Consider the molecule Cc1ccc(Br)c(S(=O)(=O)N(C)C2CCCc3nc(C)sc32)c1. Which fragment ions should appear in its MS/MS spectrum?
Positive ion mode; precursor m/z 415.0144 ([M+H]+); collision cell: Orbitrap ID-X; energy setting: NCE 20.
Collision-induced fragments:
415.0144:100 182.0873:21 181.0795:4 152.0528:3 167.0639:3 154.0559:3 153.0607:3
